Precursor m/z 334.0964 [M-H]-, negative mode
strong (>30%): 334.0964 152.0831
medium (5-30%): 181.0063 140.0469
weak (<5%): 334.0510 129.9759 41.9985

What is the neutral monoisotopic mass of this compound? 335.1037
Which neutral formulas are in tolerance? C16H18ClN3O3 (0.0 ppm), C14H20ClF2N3S (+0.7 ppm), C9H24Cl2N5O2P (-2.4 ppm), C10H19ClN7O2P (+3.1 ppm); 34 CHNOPSFCl formulas within 5 ppm
MolecularFormula: C16H18ClN3O3
Annotation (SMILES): Cc1nn(C)c(C)c1C(=O)NC(CC(=O)O)c1cccc(Cl)c1
Instrument: Orbitrap ID-X
CE: NCE 20
